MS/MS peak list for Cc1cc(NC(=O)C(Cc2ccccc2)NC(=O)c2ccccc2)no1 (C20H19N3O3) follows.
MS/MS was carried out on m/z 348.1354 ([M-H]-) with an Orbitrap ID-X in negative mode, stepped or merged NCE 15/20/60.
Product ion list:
96.0194 41
97.0399 44 C4H5N2O-
158.0472 14 C9H6N2O-
159.0552 20 C9H7N2O-
215.0684 8 C11H9N3O2-
250.0855 23 C16H12NO2-
306.1226 100 C18H16N3O2-
348.1332 11 C20H18N3O3-
